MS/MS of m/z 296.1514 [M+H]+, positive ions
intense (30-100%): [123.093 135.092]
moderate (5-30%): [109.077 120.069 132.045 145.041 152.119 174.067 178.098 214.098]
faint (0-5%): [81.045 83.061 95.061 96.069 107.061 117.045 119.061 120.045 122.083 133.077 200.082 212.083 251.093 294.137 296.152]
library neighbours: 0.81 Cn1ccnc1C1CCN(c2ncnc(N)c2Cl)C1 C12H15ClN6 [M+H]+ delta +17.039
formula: C16H17N5O
fragments: 174.067 C9H8N3O+, 145.041 C8H5N2O+, 135.092 C8H11N2+, 123.093 C7H11N2+, 120.069 C7H8N2+
smiles: C1(c2nccn2C)CCN(c2nc3ccccc3c(=O)[nH]2)C1
instrument: Bruker timsTOF Pro 2
collision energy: 40 eV
ccs: 166.5
